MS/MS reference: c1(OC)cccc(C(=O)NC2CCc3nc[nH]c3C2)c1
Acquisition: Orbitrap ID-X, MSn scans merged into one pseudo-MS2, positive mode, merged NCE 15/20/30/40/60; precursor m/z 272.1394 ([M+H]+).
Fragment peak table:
67.054: 9 / 77.038: 4 / 92.026: 4 / 94.065: 30 / 95.049: 11 / 104.049: 19 / 109.065: 4 / 121.076: 38 / 125.059: 5 / 135.044: 11 / 272.139: 100
